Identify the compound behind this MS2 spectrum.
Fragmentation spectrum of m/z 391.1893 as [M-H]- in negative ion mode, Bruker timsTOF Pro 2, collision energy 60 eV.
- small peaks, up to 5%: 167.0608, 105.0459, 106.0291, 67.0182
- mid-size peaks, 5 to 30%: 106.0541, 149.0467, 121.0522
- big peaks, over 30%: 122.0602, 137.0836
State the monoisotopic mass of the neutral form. 392.1961
What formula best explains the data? C21H24N6O2
Anyone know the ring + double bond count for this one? 13
Enter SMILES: CN(C)c1ncc(NC(=O)C2CCOC2c2cnn(Cc3ccccc3)c2)cn1
